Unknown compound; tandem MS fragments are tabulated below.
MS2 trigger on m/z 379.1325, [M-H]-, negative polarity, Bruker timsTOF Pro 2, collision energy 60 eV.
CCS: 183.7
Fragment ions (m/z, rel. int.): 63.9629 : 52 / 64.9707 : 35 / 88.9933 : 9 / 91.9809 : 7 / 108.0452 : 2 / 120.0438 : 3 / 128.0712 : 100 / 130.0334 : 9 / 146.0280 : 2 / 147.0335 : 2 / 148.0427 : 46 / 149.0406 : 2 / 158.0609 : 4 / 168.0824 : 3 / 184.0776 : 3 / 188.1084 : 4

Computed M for [M-H]-: 379.1325 + 1.0073 = 380.1398
Within 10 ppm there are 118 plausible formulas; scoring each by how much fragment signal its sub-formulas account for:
C12H25N6O4PS +0.6 ppm, 97%
C16H26F2N2O2S2 -1.6 ppm, 98%
C11H21FN8O4S +1.9 ppm, 100%
C18H24N2O5S -2.1 ppm, 100%
Tied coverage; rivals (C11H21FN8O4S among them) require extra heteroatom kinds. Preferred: C18H24N2O5S, -2.1 ppm, RDBE 8.
Breaking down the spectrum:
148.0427 C5H10NO2S-, loss of C13H13NO3
130.0334 C5H8NOS-, loss of C13H15NO4
128.0712 C6H10NO2-, loss of C12H13NO3S
64.9707 HO2S-, loss of C18H22N2O3
63.9629 O2S-, loss of C18H23N2O3
Each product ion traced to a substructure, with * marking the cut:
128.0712 *N1CCCC(C(=O)O)C1
The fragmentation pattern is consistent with O=C(O)C1CCCN(S(=O)(=O)C2CCCN(C(=O)c3ccccc3)C2)C1, formula C18H24N2O5S.
